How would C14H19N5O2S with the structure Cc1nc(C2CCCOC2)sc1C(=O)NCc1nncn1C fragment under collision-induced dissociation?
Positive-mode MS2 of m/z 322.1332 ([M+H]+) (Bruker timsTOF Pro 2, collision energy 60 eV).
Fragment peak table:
124.022 100 C6H6NS+
152.017 92 C7H6NOS+
152.053 76 C8H10NS+
70.996 63
138.038 39 C7H8NS+
126.001 35 C5H4NOS+
150.038 29 C8H8NS+
182.064 27 C9H12NOS+
Collision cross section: 184.2
